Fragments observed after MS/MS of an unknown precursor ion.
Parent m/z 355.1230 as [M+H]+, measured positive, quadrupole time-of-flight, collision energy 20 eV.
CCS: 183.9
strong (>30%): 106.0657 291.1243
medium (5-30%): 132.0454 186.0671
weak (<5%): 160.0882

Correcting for [M+H]+, the parent compound comes out at 355.1230 - 1.0073 = 354.1157 Da.
formula_candidates=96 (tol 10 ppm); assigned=C18H18N4O2S; error=+1.9 ppm; rdbe=12
So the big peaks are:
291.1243 C17H15N4O+, loss of CH4OS
186.0671 C10H8N3O+, loss of C8H11NOS
132.0454 C8H6NO+, loss of C10H13N3OS
106.0657 C7H8N+, loss of C11H11N3O2S
Fragmentation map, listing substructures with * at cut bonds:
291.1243 *Cc1ccccc1NC(=O)c1cnn(-c2ccccn2)c1C
186.0671 *C(=O)c1cnn(-c2ccccn2)c1C
132.0454 *Cc1ccccc1NC(*)=O
106.0657 *Cc1ccccc1N*
Top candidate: N-[2-(methanesulfinylmethyl)phenyl]-5-methyl-1-(pyridin-2-yl)-1H-pyrazole-4-carboxamide, C18H18N4O2S, SMILES Cc1c(C(=O)Nc2ccccc2CS(C)=O)cnn1-c1ccccn1
